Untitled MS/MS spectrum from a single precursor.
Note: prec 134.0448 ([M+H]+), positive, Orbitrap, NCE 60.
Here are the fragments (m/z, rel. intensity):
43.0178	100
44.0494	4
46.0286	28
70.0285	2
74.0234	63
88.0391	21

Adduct [M+H]+ -> M = 134.0448 - 1.0073 = 133.0375 Da
There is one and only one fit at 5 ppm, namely C4H7NO4 (error +0.1 ppm, RDBE 2).
Fragment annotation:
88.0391 C3H6NO2+, loss of formic acid (or H2O + CO) (CH2O2)
74.0234 C2H4NO2+, loss of acetic acid (C2H4O2)
46.0286 CH4NO+, loss of C3H4O3
44.0494 C2H6N+, loss of C2H2O4
43.0178 C2H3O+, loss of C2H5NO3
Which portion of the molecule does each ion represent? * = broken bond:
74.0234 *C(N)C(=O)O
Note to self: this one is NC(CC(=O)O)C(=O)O, C4H7NO4.
Natural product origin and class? Amino acids and Peptides > Small peptides
Organisms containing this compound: Caenorhabditis elegans, Homo sapiens, Escherichia coli, Chondria armata and 19 more
